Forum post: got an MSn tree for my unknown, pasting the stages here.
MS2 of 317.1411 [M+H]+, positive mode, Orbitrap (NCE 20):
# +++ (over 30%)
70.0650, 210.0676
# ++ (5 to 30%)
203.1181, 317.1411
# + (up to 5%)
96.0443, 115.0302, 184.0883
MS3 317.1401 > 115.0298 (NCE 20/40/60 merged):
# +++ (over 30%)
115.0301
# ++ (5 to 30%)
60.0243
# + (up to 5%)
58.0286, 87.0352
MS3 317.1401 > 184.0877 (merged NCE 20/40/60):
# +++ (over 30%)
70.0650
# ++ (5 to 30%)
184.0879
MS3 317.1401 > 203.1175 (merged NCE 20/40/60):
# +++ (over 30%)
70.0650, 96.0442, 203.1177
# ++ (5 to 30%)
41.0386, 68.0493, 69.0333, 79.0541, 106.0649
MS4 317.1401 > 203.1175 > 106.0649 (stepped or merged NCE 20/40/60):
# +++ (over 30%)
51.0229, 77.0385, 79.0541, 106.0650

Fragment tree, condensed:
C16H18FN4O2+ -(C12H14N2O)-> C4H4FN2O+
C16H18FN4O2+ -(C8H7NO)-> C8H11FN3O+
C16H18FN4O2+ -(C4H3FN2O)-> C12H15N2O+ -(C5H7NO)-> C7H8N+
Predicted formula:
C16H17FN4O2
SMILES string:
Cc1ccc(NC(=O)N2CCC(Oc3ncc(F)cn3)C2)cc1
